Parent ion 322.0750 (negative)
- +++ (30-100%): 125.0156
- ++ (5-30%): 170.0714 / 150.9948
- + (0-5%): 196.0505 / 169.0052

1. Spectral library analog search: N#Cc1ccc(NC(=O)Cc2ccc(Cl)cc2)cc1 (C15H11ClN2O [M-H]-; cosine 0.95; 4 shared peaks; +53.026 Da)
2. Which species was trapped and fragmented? [M-H]-
3. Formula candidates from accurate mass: C18H14ClN3O (-0.8 ppm), C16H10FN5O2 (+1.3 ppm), C19H9N5O (+4.8 ppm); 30 CHNOPSFCl formulas within 5 ppm
4. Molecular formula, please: C18H14ClN3O
5. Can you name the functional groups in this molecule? amide; benzene ring; pyrimidine; aryl chloride
6. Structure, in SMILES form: O=C(Cc1ccc(Cl)cc1)Nc1cnc(-c2ccccc2)nc1
7. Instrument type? Orbitrap ID-X
8. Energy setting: 45% (normalized)
